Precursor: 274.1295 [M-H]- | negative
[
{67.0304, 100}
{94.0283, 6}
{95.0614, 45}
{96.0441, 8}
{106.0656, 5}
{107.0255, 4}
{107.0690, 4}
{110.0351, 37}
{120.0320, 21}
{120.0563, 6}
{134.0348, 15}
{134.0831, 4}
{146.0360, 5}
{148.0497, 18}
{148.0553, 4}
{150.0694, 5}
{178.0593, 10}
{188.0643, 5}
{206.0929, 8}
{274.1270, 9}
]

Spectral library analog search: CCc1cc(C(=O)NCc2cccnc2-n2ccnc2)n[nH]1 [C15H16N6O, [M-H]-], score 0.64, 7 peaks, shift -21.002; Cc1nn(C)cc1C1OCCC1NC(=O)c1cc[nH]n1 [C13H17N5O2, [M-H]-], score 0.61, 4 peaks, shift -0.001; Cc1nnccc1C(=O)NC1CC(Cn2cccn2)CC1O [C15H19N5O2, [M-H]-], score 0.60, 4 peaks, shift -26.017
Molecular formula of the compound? C13H17N5O2
Formula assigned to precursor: C13H16N5O2-
Canonical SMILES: n1[nH]ccc1C(=O)NC1CCOC1c1cnn(CC)c1
Which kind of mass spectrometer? Bruker timsTOF Pro 2
Collision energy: 40 eV
CCS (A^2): 166.3
